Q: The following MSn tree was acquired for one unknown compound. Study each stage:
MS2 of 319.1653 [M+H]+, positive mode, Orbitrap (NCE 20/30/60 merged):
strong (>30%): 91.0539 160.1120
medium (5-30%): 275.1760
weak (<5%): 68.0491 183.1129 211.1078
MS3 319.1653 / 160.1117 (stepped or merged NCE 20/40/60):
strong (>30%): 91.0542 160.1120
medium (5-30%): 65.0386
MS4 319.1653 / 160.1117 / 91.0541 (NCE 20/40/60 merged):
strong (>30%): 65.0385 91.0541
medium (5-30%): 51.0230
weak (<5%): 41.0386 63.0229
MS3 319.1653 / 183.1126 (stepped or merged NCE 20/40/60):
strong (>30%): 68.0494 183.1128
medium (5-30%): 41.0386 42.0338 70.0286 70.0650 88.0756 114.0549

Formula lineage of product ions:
C17H23N2O4+, minus C6H9NO4 gives C11H14N+, minus C4H7N gives C7H7+
C17H23N2O4+, minus C8H8O2 gives C9H15N2O2+
formula: C17H22N2O4
smiles: O=C(C1CCCN1C(=O)OCc1ccccc1)N1CCOCC1
